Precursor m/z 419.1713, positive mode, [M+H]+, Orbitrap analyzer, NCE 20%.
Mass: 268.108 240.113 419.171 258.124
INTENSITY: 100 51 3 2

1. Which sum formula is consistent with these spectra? C23H22N4O4
2. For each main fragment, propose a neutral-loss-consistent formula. 268.108 C15H14N3O2+, 240.113 C14H14N3O+
3. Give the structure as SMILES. CCCc1nnc(-c2cc3ccccc3n2CC(=O)Nc2ccc3c(c2)OCCO3)o1
